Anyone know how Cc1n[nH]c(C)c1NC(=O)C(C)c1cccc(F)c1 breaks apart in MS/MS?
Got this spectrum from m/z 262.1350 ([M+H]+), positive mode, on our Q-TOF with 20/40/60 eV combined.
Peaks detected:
# intense (over 30%)
262.1363 / 123.0610 / 103.0548
# moderate (5 to 30%)
77.0394 / 95.0611 / 112.0873
# faint (up to 5%)
138.0668
